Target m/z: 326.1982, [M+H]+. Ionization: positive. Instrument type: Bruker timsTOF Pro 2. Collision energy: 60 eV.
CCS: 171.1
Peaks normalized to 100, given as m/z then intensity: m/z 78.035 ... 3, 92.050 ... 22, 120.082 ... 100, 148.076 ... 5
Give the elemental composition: C18H23N5O
The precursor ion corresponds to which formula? C18H24N5O+
Peak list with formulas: 148.076 C9H10NO+; 120.082 C8H10N+; 92.050 C6H6N+
Present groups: amide, pyridine, piperidine
Structure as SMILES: C(CCc1ccccn1)C(=O)N1CCC(Nc2cccnn2)CC1
